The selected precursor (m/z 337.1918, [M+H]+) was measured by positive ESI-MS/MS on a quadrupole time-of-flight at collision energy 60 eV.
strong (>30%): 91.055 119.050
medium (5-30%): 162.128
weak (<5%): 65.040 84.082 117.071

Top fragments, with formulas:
162.128 C11H16N+; 119.050 C8H7O+; 91.055 C7H7+
Which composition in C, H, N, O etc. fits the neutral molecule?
C21H24N2O2
How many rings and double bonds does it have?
11
Functional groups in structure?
amide; benzene ring; piperidine
SMILES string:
Cc1ccccc1C(=O)NCC(=O)N1CCC(c2ccccc2)CC1
